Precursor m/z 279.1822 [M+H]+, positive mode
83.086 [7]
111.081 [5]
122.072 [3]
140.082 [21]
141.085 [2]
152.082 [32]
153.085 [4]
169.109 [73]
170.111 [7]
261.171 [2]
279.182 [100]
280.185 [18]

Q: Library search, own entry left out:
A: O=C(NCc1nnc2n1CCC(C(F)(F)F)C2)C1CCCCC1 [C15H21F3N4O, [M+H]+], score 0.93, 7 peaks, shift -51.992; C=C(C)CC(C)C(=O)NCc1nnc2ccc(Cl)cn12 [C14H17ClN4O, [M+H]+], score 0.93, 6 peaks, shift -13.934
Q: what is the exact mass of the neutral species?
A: 278.1743
Q: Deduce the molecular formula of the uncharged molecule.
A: C14H22N4O2
Q: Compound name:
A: 3,3-dimethyl-N-{[(2S,3S)-2-(1H-1,2,4-triazol-5-yl)oxolan-3-yl]methyl}cyclobutane-1-carboxamide
Q: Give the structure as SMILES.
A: CC1(C)CC(C(=O)NCC2CCOC2c2ncn[nH]2)C1
Q: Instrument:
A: Bruker timsTOF Pro 2
Q: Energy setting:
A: 20 eV
Q: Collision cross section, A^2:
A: 169.8
